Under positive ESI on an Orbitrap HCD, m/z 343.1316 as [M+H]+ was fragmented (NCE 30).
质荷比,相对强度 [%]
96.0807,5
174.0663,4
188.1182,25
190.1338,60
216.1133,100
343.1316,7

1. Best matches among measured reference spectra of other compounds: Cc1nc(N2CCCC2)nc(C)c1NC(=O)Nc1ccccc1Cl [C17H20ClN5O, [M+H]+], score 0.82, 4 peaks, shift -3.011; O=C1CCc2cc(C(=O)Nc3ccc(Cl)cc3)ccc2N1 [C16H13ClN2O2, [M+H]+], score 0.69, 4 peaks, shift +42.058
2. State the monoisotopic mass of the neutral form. 342.1247
3. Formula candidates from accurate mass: C16H15FN6O2 (+0.8 ppm), C18H19ClN4O (-1.2 ppm), C10H21Cl2FN8 (-2.1 ppm), C15H20ClFN4O2 (-4.6 ppm), C11H15F5N6O (+4.6 ppm); 36 CHNOPSFCl formulas within 5 ppm
4. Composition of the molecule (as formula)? C18H19ClN4O
5. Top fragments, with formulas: 216.1133 C12H14N3O+; 190.1338 C11H16N3+; 188.1182 C11H14N3+; 96.0807 C6H10N+
6. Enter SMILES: O=C(Nc1ccccc1Cl)N1CCC2CN(c3ccccn3)CC21
